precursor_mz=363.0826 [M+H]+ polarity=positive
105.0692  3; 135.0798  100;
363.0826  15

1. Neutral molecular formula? C17H18N2O3S2
2. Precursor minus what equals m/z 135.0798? C8H8N2O2S2
3. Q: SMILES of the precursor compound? COc1ccc(CCNc2nc3c(S(C)(=O)=O)cccc3s2)cc1
4. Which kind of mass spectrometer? Orbitrap ID-X
5. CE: NCE 30
